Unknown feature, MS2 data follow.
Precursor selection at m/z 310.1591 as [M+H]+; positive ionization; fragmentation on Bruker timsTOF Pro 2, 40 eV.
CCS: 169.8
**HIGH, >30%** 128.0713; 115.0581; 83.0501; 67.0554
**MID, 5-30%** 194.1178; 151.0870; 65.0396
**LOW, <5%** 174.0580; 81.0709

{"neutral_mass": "309.1511", "fragments": "115.0581 C6H11S+, 83.0501 C5H7O+, 67.0554 C5H7+", "formula": "C15H23N3O2S", "rdbe": "6", "name": "rac-(2R,3R)-N-{[1-(methylsulfanyl)cyclobutyl]methyl}-3-[(1H-pyrazol-1-yl)methyl]oxolane-2-carboxamide", "smiles": "CSC1(CNC(=O)C2OCCC2Cn2cccn2)CCC1"}
